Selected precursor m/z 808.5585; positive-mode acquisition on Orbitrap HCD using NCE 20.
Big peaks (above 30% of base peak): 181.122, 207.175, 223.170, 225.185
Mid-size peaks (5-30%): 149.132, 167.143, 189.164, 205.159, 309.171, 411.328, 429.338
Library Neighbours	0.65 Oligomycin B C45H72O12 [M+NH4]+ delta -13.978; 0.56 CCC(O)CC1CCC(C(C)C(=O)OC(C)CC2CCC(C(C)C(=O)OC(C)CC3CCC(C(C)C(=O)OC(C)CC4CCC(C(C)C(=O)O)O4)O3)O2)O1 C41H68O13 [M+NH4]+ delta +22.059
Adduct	[M+NH4]+
Formula	C45H74O11
Precursor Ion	C45H78NO11+
Fragments	181.122 C11H17O2+; 167.143 C11H19O+; 149.132 C11H17+
Np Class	Polyketides > Macrolides
Groups	lactone; ketone; alcohol
Name	Oligomycin A
Smiles	CCC1C=CC=CCC(C)C(O)C(C)(O)C(=O)C(C)C(O)C(C)C(=O)C(C)C(O)C(C)C=CC(=O)OC2C(C)C(CC1)OC1(CCC(C)C(CC(C)O)O1)C2C
